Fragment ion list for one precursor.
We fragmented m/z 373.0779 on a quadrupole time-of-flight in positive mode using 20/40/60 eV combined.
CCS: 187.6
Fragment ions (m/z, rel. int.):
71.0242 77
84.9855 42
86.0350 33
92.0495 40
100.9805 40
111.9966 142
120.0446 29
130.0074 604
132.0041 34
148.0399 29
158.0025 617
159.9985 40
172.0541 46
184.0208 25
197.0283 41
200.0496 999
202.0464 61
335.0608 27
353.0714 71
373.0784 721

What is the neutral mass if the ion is [M+H]+? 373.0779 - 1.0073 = 372.0706 Da.
Elemental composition C14H14F2N4O4S (+0.6 ppm, RDBE 9), picked from 164 formulas within 10 ppm.
Fragment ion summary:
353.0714 C14H14FN4O4S+, loss of hydrogen fluoride (FH)
172.0541 C6H10N3OS+, loss of C8H5F2NO3
130.0074 C3H4N3OS+, loss of C11H11F2NO3
111.9966 C3H2N3S+, loss of C11H13F2NO4
100.9805 C2HN2OS+, loss of C12H14F2N2O3
Explained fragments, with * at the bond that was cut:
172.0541 *CSc1nnc(O)n1CCC
Assigned: N-(2,2-difluoro-1,3-dioxaindan-5-yl)-2-[(5-hydroxy-4-propyl-4H-1,2,4-triazol-3-yl)sulfanyl]acetamide / C14H14F2N4O4S / CCCn1c(O)nnc1SCC(=O)Nc1ccc2c(c1)OC(F)(F)O2
